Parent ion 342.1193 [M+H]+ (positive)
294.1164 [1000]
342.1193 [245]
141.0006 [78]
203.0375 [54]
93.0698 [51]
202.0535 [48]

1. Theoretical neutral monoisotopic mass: 341.1119
2. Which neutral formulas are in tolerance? C16H23NO3S2 (+0.3 ppm), C8H16F5N5O4 (-0.6 ppm), C18H22Cl2FN (+2.0 ppm), C15H19NO8 (+2.8 ppm), C8H20Cl2F3N7 (+3.2 ppm); 32 CHNOPSFCl formulas within 5 ppm
3. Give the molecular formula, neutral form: C16H23NO3S2
4. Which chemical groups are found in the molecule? sulfonamide, thioether, benzene ring, piperidine, pyrrolidine
5. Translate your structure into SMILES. CCOc1ccccc1S(=O)(=O)N1C2CCC1CC(SC)C2
6. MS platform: Orbitrap ID-X
7. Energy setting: NCE 20
